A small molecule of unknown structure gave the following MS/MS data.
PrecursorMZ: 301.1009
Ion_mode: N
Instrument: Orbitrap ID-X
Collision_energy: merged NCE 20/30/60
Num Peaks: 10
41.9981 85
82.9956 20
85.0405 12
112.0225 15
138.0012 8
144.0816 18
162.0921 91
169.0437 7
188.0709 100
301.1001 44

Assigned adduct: [M-H]-. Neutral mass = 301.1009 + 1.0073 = 302.1082 Da.
Only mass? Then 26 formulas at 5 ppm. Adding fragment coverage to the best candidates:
C16H18N2O2S -2.4 ppm, 100%
C7H20FN6O2PS -2.8 ppm, 98%
C8H20ClFN6OS -3.3 ppm, 96%
Top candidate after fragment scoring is C16H18N2O2S at -2.4 ppm with RDBE 9.
Given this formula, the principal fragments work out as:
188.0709 C11H10NO2-, loss of C5H7NS
162.0921 C10H12NO-, loss of C6H5NOS
144.0816 C10H10N-, loss of C6H7NO2S
112.0225 C5H6NS-, loss of C11H11NO2
85.0405 C3H5N2O-, loss of C13H12OS
82.9956 C4H3S-, loss of C12H14N2O2
41.9981 CNO-, loss of C15H17NOS; cyanate
Fragment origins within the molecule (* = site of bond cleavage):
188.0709 *C(=O)NCC1(O)CCc2ccccc21
162.0921 *NCC1(O)CCc2ccccc21
144.0816 *NCC1(*)CCc2ccccc21
112.0225 *NCc1cccs1
Hence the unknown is O=C(NCc1cccs1)NCC1(O)CCc2ccccc21, corresponding to C16H18N2O2S.
